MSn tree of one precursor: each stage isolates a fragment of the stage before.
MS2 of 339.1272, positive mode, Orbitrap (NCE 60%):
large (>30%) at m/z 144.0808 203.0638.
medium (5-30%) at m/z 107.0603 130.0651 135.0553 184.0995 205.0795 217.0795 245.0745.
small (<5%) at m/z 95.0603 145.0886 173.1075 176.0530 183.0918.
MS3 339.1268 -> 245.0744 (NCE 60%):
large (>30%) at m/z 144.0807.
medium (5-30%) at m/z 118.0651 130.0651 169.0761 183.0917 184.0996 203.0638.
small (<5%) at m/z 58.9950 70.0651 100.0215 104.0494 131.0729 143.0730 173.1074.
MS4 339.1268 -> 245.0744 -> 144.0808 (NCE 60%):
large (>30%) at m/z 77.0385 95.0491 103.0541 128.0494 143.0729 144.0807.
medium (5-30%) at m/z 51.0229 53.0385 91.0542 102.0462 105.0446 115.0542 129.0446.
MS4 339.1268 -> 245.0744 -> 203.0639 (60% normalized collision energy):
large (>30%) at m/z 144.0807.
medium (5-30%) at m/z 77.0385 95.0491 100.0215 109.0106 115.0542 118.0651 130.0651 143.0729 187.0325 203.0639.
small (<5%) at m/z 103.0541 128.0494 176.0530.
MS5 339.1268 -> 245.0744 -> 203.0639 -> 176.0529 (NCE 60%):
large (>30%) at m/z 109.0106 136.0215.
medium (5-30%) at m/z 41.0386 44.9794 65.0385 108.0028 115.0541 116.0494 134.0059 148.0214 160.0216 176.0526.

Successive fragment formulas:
C18H19N4OS+ -(C5H6N2)-> C13H13N2OS+ -(C2H2O)-> C11H11N2S+ -(CHN)-> C10H10NS+
Question: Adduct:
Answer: [M+H]+
Question: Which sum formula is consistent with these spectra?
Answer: C18H18N4OS
Question: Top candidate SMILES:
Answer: C(=O)(CSc1nc(C)c(C)n1-c1ccccc1)Nc1ccccn1
